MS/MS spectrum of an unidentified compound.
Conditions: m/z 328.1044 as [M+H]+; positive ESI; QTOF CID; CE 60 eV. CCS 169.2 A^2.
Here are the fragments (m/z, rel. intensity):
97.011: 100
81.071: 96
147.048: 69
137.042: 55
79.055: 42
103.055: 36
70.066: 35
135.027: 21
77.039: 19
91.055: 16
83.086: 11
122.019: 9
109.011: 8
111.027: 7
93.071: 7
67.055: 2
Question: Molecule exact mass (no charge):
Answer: 327.0963
Question: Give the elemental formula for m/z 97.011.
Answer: C5H5S+
Question: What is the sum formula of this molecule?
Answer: C15H21NO3S2
Question: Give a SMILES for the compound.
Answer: C1CC(CC(=O)N2CCCC2c2cccs2)CS(=O)(=O)C1
